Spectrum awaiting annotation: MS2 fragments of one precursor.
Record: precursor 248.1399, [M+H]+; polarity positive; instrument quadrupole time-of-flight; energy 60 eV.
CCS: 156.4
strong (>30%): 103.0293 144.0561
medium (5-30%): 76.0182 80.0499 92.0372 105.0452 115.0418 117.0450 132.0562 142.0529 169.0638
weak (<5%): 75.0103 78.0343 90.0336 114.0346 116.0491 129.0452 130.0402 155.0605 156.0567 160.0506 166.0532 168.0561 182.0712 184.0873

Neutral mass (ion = [M+H]+): 248.1399 - 1.0073 = 247.1326 Da.
Entry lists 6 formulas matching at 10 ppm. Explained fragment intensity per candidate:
C13H17N3O2 +2.2 ppm, 91%
C10H18FN3O3 -2.4 ppm, 3%
C11H22NO3P -4.5 ppm, 3%
C8H18ClN7 +5.7 ppm, 4%
C8H17F4N3O +7.5 ppm, 1%
Given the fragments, C13H17N3O2 is the most plausible formula (+2.2 ppm; RDBE 7).
Top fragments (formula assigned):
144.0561 C8H6N3+, loss of C5H12O2
142.0529 C9H6N2+, loss of C4H12NO2
132.0562 C7H6N3+, loss of C6H12O2
117.0450 C7H5N2+, loss of C6H13NO2
105.0452 C6H5N2+, loss of C7H13NO2
103.0293 C6H3N2+, loss of C7H15NO2
92.0372 C5H4N2+, loss of C8H14NO2
80.0499 C5H6N+, loss of C8H12N2O2
76.0182 C5H2N+, loss of C8H16N2O2
Each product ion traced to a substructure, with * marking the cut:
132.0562 *CN(*)c1ccc(C#N)cn1
105.0452 *c1ccc(C#N)cn1
103.0293 *c1ccc(C#N)cn1
80.0499 *c1ccc(*)nc1
Structure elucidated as COCC1CC(OC)CN1c1ccc(C#N)cn1; its formula is C13H17N3O2.
